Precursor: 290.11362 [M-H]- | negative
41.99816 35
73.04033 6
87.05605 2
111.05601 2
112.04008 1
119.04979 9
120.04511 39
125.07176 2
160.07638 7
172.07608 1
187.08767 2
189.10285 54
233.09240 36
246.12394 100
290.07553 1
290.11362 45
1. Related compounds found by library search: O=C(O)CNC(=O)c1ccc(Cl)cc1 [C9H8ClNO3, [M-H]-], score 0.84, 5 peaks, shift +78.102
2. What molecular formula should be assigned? C14H17N3O4
3. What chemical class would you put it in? Carboxylic acids and derivatives
4. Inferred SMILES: NCC(=O)N1CC(NC(=O)c2ccccc2)CC1C(=O)O
5. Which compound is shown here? Danegaptide
6. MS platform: Orbitrap ID-X
7. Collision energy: stepped or merged NCE 20/30/60
